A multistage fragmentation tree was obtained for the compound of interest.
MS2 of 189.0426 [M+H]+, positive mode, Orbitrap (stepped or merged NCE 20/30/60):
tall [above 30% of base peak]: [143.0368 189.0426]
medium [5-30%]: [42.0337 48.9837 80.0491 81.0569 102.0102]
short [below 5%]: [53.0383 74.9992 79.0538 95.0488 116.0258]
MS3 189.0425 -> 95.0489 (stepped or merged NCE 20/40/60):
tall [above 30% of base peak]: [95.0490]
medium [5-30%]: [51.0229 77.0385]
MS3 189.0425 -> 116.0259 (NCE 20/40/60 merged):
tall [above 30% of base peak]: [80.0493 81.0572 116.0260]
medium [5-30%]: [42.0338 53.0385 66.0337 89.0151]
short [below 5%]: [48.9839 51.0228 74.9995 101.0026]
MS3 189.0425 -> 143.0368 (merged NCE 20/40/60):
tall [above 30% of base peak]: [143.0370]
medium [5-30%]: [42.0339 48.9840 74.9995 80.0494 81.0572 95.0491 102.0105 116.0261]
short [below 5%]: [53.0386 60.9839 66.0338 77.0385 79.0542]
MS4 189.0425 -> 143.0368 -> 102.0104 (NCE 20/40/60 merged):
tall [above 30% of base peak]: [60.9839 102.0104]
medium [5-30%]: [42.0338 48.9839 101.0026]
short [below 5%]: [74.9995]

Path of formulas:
C7H10ClN2O2+ -(CH2O2)-> C6H8ClN2+ -(C2H3N)-> C4H5ClN+
- Based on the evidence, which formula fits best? C7H9ClN2O2
- Report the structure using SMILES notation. Cc1nn(CC(=O)O)c(C)c1Cl
